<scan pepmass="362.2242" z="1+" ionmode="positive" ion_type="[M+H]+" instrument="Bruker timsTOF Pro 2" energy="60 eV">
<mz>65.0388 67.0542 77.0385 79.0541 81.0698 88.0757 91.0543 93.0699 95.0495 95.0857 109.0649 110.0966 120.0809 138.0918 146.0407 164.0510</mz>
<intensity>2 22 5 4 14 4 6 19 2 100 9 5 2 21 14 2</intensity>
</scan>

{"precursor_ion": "C20H29FN3O2+", "formula": "C20H28FN3O2", "groups": "tertiary amine, urea, benzene ring, morpholine, pyrrolidine, aryl fluoride", "smiles": "O=C(NCC(c1ccccc1F)N1CCOCC1)N1CCC2CCCC21", "name": "N-[2-(2-fluorophenyl)-2-(morpholin-4-yl)ethyl]-octahydrocyclopenta[b]pyrrole-1-carboxamide"}
